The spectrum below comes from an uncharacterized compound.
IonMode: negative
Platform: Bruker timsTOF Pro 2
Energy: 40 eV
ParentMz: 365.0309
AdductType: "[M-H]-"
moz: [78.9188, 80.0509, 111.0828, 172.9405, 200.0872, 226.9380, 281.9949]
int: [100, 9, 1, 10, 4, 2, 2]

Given [M-H]-, one obtains M = 365.0309 + 1.0073 = 366.0382 Da.
The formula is C16H16BrFN2O2 (+0.7 ppm, RDBE 9).
Peak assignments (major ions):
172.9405 C6H3BrF-, loss of C10H12N2O2
80.0509 C5H6N-, loss of C11H9BrFNO2
78.9188 Br-, loss of C16H15FN2O2; bromide
Assign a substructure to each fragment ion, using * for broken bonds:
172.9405 *c1cc(F)cc(Br)c1
80.0509 *NC(*)CC1CC1
Final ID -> Cc1cc(C(=O)NC(CC2CC2)c2cc(F)cc(Br)c2)on1 | C16H16BrFN2O2
The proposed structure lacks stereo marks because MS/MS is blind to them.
